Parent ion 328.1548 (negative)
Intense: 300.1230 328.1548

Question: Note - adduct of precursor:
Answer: [M-H]-
Question: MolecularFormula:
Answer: C19H23NO4
Question: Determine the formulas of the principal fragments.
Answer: 300.1230 C17H18NO4-
Question: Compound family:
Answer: Lipids and lipid-like molecules > Prenol lipids
Question: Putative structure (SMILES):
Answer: CC12CCC(C(=O)Nc3ccc4c(c3)OCCO4)(CC1=O)C2(C)C
Question: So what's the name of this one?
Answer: N-(2,3-DIHYDRO-1,4-BENZODIOXIN-6-YL)-4,7,7-TRIMETHYL-3-OXOBICYCLO[2.2.1]HEPTANE-1-CARBOXAMIDE
Question: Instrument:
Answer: Orbitrap ID-X
Question: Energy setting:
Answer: merged NCE 20/45/60
